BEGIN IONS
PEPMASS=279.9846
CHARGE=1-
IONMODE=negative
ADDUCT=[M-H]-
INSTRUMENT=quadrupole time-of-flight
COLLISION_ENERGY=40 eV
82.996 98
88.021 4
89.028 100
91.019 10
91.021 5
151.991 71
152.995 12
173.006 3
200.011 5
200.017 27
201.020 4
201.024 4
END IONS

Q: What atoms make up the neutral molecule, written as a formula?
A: C12H8ClNO3S
Q: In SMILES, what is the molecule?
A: O=C(O)c1ccc(Cl)c(NC(=O)c2cccs2)c1
Q: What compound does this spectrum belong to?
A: 4-chloro-3-(thiophene-2-amido)benzoic acid
